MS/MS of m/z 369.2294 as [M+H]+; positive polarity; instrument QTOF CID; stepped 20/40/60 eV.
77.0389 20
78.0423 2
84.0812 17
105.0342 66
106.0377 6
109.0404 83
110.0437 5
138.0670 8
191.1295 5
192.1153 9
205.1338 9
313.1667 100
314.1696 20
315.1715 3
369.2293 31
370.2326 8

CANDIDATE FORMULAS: C21H28N4O2 (+2.4 ppm), C13H33ClN8S (-4.4 ppm), C18H32N4O2S (-6.7 ppm), C26H28N2 (-8.5 ppm), C17H24N10 (+9.7 ppm); 40 CHNOPSFCl formulas within 10 ppm
FORMULA: C21H28N4O2
FRAGMENTS: 313.1667 C17H21N4O2+, 109.0404 C5H5N2O+, 105.0342 C7H5O+
SMILES: Cc1cc(C(=O)N2CCC(NC(=O)c3ccccc3)CC2)nn1C(C)(C)C
